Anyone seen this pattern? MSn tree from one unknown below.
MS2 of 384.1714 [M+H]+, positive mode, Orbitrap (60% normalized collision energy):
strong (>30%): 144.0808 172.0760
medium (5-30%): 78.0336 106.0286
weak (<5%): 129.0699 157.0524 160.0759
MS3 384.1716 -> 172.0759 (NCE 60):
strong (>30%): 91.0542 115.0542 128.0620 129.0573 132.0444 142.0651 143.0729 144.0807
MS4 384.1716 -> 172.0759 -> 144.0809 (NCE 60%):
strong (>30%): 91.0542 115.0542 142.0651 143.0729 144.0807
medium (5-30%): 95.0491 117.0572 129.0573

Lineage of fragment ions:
C24H22N3O2+ -(C13H12N2O)-> C11H10NO+ -(CO)-> C10H10N+
FORMULA	C24H21N3O2
SMILES	Cc1ccccc1N(Cc1cc2cccc(C)c2[nH]c1=O)C(=O)c1cccnc1
